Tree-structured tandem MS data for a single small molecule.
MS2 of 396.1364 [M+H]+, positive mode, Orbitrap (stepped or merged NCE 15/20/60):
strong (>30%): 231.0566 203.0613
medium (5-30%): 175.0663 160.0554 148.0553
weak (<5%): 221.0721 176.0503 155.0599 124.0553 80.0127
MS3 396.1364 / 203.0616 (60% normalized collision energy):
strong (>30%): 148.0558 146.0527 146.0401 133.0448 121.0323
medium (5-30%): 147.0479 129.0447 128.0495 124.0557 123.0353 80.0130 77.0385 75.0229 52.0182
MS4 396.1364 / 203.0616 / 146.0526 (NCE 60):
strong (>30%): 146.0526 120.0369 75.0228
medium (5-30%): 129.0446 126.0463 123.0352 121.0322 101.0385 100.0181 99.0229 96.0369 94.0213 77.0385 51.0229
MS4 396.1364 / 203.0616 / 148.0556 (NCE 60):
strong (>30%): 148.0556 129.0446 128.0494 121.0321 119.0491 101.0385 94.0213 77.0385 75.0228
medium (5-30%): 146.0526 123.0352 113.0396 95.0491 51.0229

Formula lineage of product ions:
C21H19FN3O4+, minus C10H11NO3 gives C11H8FN2O+, minus C2HNO gives C9H7FN+
formula: C21H18FN3O4
smiles: c1(F)ccccc1-c1ccc(=O)n(CC(=O)NC(Cc2ccccc2)C(=O)O)n1
